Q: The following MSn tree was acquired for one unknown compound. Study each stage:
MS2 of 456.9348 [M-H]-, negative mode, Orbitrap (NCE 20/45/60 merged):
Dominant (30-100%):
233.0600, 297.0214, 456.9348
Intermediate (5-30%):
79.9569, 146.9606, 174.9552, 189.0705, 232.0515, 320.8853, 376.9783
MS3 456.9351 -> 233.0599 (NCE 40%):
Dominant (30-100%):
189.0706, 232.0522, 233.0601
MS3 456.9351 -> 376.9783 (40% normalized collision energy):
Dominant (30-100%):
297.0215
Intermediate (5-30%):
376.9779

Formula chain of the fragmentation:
C16H9O10S3- -(O3S)-> C16H9O7S2-
FORMULA: C16H10O10S3
SMILES: c12ccc3c(S(=O)(=O)O)cc(S(=O)(=O)O)c4ccc(c(S(=O)(=O)O)cc1O)c2c34
NAME: 8-Hydroxypyrene-1,3,6-trisulfonic acid
